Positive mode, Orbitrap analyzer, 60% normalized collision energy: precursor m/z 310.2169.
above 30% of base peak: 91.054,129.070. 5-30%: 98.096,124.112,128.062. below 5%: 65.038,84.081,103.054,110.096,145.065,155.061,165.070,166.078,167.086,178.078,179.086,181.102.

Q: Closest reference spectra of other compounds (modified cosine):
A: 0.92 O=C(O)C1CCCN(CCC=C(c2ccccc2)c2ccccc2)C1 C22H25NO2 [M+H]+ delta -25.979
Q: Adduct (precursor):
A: [M+H]+
Q: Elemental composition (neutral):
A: C21H27NO
Q: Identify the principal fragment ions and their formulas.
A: 166.078 C13H10+, 145.065 C10H9O+, 129.070 C10H9+, 128.062 C10H8+, 124.112 C8H14N+, 103.054 C8H7+, 98.096 C6H12N+, 91.054 C7H7+
Q: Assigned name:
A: Diphenidol
Q: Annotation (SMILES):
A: OC(CCCN1CCCCC1)(c1ccccc1)c1ccccc1
